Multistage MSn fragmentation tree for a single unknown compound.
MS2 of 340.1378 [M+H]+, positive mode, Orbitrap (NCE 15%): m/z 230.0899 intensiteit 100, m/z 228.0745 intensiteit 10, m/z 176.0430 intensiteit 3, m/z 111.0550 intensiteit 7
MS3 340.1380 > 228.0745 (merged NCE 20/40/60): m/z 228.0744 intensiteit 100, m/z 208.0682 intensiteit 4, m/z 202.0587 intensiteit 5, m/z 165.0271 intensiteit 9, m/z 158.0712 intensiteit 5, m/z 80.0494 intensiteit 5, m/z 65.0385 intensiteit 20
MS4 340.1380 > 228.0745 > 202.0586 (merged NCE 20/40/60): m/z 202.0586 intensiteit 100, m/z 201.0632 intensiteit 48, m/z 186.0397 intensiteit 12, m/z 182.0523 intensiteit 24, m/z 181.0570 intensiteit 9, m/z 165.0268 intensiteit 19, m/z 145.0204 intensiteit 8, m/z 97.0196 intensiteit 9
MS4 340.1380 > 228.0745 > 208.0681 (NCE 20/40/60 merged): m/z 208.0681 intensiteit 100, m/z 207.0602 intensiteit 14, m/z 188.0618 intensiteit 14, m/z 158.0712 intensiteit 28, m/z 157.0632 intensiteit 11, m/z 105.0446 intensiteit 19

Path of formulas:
C15H17F3N5O+ -(C5H8N2O)-> C10H9F3N3+ -(C2H2)-> C8H7F3N3+
C15H17F3N5O+ -(C5H8N2O)-> C10H9F3N3+ -(FH)-> C10H8F2N3+
Predicted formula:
C15H16F3N5O
Molecular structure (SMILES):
c1nc(OC2CCN(c3nccc(C(F)(F)F)n3)CC2)ncc1C
